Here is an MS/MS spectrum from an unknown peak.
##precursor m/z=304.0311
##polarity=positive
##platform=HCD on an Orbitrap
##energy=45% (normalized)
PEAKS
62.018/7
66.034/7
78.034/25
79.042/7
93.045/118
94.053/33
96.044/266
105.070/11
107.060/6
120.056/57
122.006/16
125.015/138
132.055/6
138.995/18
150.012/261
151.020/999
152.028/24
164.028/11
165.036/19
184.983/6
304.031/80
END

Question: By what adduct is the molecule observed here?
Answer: [M+H]+
Question: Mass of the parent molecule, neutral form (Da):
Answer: 303.0233
Question: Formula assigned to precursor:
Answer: C14H11ClN3OS+
Question: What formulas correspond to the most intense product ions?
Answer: 151.020 C6H5N3S+; 150.012 C6H4N3S+; 125.015 C7H6Cl+; 120.056 C6H6N3+
Question: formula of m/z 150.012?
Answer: C6H4N3S+
Question: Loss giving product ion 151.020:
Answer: C8H6ClO
Question: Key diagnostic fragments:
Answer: 125.015 = chlorobenzyl
Question: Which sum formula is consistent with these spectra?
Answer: C14H10ClN3OS
Question: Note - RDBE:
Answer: 11
Question: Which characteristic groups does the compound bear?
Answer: ketone, thioether, benzene ring, pyridine, aryl chloride
Question: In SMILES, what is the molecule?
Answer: n12ccccc1nnc2SCC(=O)c1ccc(Cl)cc1
